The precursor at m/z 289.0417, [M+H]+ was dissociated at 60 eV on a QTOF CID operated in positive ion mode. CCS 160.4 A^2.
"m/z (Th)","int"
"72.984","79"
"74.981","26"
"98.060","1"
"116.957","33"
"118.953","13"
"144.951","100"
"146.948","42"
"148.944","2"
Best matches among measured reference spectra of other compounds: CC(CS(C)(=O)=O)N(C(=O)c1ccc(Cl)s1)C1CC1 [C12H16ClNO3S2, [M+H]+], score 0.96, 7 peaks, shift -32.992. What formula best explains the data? C11H13ClN2O3S. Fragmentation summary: 144.951 C5H2ClOS+, 116.957 C4H2ClS+. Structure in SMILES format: NC(=O)C1(O)CCN(C(=O)c2ccc(Cl)s2)CC1.
